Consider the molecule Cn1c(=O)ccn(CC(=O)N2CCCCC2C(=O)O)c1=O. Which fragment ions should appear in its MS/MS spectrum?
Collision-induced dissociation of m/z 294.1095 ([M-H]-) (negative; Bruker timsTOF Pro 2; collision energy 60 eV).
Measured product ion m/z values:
# Product m/z	intensity
193.0966	4
128.0718	28
125.0356	100
108.0089	16
81.0217	3
80.0138	10
